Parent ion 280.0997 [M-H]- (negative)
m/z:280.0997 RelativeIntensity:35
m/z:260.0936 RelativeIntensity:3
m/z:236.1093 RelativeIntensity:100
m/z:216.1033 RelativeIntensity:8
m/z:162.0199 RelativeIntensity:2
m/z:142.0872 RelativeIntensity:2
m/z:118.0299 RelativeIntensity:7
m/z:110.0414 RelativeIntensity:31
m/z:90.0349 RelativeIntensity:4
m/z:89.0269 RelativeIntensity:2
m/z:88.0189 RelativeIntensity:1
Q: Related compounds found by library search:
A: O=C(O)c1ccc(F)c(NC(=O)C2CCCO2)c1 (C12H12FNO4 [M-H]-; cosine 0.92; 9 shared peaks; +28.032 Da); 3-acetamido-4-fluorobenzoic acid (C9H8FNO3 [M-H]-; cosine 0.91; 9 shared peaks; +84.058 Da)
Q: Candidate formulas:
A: C14H16FNO4 (+2.3 ppm), C11H21Cl2N3O (+2.9 ppm), C7H13F2N7O3 (+7.8 ppm); 25 CHNOPSFCl formulas within 10 ppm
Q: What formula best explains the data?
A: C14H16FNO4
Q: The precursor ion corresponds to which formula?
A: C14H15FNO4-
Q: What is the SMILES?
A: CC1CC(C)C(C(=O)Nc2cc(C(=O)O)ccc2F)O1
Q: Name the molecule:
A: 3-(3,5-dimethyloxolane-2-amido)-4-fluorobenzoic acid
Q: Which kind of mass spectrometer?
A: Bruker timsTOF Pro 2
Q: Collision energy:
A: stepped 20/40/60 eV
Q: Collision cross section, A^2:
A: 172.2
